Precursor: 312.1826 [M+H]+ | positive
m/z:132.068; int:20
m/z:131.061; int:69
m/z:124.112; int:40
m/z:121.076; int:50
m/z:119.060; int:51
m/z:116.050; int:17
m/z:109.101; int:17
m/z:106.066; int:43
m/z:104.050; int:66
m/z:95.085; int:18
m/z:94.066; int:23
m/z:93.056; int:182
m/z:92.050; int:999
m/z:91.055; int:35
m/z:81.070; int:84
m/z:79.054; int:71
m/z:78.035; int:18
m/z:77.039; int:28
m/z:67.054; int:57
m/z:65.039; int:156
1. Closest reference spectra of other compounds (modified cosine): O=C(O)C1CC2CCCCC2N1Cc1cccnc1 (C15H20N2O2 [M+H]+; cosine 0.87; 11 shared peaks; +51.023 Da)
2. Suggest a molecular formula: C17H21N5O
3. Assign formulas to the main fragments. 124.112 C8H14N+, 106.066 C7H8N+, 104.050 C7H6N+, 92.050 C6H6N+, 81.070 C6H9+, 79.054 C6H7+, 67.054 C5H7+, 65.039 C5H5+
4. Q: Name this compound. 1-{1-[(pyridin-3-yl)methyl]-1H-1,2,3-triazole-4-carbonyl}-octahydro-1H-indole
5. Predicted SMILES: O=C(c1cn(Cc2cccnc2)nn1)N1CCC2CCCCC21
6. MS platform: Bruker timsTOF Pro 2
7. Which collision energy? 60 eV
8. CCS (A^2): 177.4
